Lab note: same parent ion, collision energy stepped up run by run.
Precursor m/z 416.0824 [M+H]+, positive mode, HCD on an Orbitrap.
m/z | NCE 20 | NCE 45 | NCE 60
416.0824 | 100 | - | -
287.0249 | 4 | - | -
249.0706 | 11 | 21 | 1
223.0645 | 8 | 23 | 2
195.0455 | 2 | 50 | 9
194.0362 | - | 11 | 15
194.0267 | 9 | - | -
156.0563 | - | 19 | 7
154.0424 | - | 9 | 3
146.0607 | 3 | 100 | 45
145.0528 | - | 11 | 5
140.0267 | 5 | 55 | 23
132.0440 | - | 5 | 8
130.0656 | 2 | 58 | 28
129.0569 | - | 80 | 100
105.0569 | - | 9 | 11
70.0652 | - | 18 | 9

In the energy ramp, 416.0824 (C20H19ClN3O3S+) starts as the base peak and 129.0569 (C9H7N+) ends as it.
Give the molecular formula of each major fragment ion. 223.0645 C11H12ClN2O+; 194.0362 C10H9ClNO+; 146.0607 C9H8NO+; 140.0267 C7H7ClN+; 130.0656 C9H8N+; 129.0569 C9H7N+; 105.0569 C7H7N+; 70.0652 C4H8N+
What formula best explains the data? C20H18ClN3O3S
Which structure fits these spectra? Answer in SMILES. Clc1ccccc1N1CCC(N(C)S(=O)(=O)c2cccc3cnccc23)C1=O
